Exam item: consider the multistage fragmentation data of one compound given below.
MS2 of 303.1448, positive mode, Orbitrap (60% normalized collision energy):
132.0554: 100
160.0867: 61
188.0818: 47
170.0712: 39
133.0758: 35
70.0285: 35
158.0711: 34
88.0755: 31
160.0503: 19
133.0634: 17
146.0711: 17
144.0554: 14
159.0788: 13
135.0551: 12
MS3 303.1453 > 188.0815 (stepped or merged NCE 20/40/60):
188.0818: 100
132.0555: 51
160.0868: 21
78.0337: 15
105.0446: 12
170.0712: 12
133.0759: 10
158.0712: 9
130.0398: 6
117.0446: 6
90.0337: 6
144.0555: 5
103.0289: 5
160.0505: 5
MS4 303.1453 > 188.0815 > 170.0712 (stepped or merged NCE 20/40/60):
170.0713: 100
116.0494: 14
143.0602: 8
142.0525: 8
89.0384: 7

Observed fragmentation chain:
C15H19N4O3+ -(C5H9NO2)-> C10H10N3O+ -(H2O)-> C10H8N3+
ADDUCT: [M+H]+
FORMULA: C15H18N4O3
SMILES: N#Cc1ccncc1N1CCOC(C(=O)N2CCOCC2)C1
NAME: 3-[2-(morpholine-4-carbonyl)morpholin-4-yl]pyridine-4-carbonitrile
